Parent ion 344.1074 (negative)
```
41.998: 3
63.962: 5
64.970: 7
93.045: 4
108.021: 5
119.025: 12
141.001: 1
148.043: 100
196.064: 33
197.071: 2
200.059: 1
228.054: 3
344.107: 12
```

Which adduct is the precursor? [M-H]-. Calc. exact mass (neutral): 345.1147. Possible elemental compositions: C17H19N3O3S (-0.1 ppm), C11H18F3N3O6 (-0.3 ppm), C15H21FNO5P (+1.6 ppm), C11H22Cl2FN5O2 (+3.5 ppm), C14H26ClF2NS2 (-4.8 ppm); 38 CHNOPSFCl formulas within 5 ppm. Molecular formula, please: C17H19N3O3S. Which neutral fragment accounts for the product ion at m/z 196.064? C5H10NO2S. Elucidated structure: O=C(Nc1cccnc1)c1cccc(S(=O)(=O)N2CCCCC2)c1. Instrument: Orbitrap ID-X. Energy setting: 45% (normalized).
